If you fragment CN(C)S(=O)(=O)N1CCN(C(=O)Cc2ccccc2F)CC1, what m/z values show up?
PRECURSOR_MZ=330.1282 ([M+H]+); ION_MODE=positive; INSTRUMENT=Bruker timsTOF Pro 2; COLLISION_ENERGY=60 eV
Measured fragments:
83.0300 125
83.0609 45 C4H7N2+
85.0765 65 C4H9N2+
109.0452 999 C7H6F+
149.0380 33 C4H9N2O2S+
Collision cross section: 169.2
